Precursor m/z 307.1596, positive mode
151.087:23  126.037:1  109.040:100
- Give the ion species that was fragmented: [M+H]+
- If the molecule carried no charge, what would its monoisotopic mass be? 306.1514
- Possible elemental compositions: C12H23FN4O2S (-0.8 ppm), C12H20F6N2 (-2.4 ppm), C15H22N4OS (+2.9 ppm), C17H23ClN2O (+7.9 ppm), C12H18N8O2 (-9.6 ppm); 26 CHNOPSFCl formulas within 10 ppm
- Write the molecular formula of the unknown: C15H22N4OS
- What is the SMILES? CCc1cnc(CN(C)C(=O)c2cn(C(C)C)nc2C)s1
- Which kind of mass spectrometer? Bruker timsTOF Pro 2
- CE: 40 eV
